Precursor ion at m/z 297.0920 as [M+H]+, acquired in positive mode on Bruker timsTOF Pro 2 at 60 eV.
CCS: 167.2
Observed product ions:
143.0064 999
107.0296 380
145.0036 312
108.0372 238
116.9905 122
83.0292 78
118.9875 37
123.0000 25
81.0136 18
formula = C13H14ClFN4O
smiles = CCCc1nc(C(N)=O)nn1Cc1ccc(Cl)cc1F
